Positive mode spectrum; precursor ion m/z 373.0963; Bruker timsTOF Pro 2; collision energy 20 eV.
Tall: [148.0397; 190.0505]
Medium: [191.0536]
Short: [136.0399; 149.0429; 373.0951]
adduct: [M+H]+
neutral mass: 372.0877
precursor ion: C19H18ClN2O4+
formula: C19H17ClN2O4
rdbe: 12
name: 3-[3-(6-chloro-2-methyl-3,4-dihydro-2H-1,4-benzoxazin-4-yl)-3-oxopropyl]-2,3-dihydro-1,3-benzoxazol-2-one
smiles: c1cccc2c1oc(=O)n2CCC(=O)N1CC(C)Oc2ccc(Cl)cc21
